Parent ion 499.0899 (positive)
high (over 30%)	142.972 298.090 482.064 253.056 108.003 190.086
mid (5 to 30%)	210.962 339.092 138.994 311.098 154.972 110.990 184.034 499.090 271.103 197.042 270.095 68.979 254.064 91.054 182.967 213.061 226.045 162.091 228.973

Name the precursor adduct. [M+H]+
Which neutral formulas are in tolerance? C12H25Cl2F4N4O6P (+0.3 ppm), C13H17F3N10O4S2 (-0.3 ppm), C25H23ClN2O3S2 (-2.5 ppm), C18H23FO13S (-3.4 ppm); 284 CHNOPSFCl formulas within 5 ppm
Which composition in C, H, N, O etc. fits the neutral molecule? C25H23ClN2O3S2
Observed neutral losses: H3N (ammonia) to 482.064
Class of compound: Morpholines
Assigned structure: O=C1NC(c2ccc(N3CCOCC3)cc2)(c2ccsc2)CC(O)=C1Sc1ccccc1Cl
Which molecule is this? GNE-140
Which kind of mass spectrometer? Orbitrap ID-X, MSn scans merged into one pseudo-MS2
CE: NCE 20/30/40/60 merged
